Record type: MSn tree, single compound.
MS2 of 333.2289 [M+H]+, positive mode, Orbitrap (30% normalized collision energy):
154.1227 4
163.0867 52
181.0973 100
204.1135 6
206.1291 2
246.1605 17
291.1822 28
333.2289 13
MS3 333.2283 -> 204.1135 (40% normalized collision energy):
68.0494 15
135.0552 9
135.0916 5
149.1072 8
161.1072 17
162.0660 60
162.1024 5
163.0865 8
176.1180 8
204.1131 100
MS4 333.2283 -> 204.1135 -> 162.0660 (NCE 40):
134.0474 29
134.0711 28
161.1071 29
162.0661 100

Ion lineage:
C18H29N4O2+ -(C7H15NO)-> C11H14N3O+ -(C3H6)-> C8H8N3O+
formula	C18H28N4O2
smiles	CC1CN(C(=O)c2nn(C)c3c2CCCC3)CC1N1CCOCC1
